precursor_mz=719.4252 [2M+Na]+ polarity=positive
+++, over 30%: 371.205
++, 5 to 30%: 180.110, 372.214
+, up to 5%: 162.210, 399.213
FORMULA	C18H28N4O3
PRECURSOR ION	C36H56N8NaO6+
FRAGMENTS	371.205 C18H28N4NaO3+
SMILES	Cc1noc(C2CCN(CC(=O)N3CCOC4CCCCC43)CC2)n1
INSTRUMENT	Bruker timsTOF Pro 2
COLLISION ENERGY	60 eV
CCS	268.5
